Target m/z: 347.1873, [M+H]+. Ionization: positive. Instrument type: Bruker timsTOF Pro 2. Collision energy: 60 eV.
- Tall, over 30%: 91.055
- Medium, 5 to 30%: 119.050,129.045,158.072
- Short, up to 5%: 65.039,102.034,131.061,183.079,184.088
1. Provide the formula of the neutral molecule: C21H22N4O
2. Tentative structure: Cc1ccccc1C(=O)NC1CCN(c2cnc3ccccc3n2)CC1
